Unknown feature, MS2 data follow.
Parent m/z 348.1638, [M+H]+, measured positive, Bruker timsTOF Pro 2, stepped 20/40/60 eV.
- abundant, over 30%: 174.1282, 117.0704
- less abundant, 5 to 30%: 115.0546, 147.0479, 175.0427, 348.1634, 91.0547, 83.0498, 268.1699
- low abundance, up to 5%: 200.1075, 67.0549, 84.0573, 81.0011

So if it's [M+H]+, the molecule itself is 348.1638 - 1.0073 = 347.1565 Da.
Of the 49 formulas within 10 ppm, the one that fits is C19H25NO3S (+2.9 ppm, RDBE 8).
What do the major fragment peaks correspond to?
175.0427 C7H11O3S+, loss of C12H15N
174.1282 C12H16N+, loss of C7H10O3S
147.0479 C6H11O2S+, loss of C13H15NO
117.0704 C9H9+, loss of C10H17NO3S
115.0546 C9H7+, loss of C10H19NO3S
Explained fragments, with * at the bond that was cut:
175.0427 *C(=O)CC1(CS(C)(=O)=O)CC1
174.1282 *N(C1CC1)C1Cc2ccccc2C1
147.0479 *CC1(CS(C)(=O)=O)CC1
117.0704 *C1Cc2ccccc2C1
The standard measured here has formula C19H25NO3S and structure CS(=O)(=O)CC1(CC(=O)N(C2CC2)C2Cc3ccccc3C2)CC1.
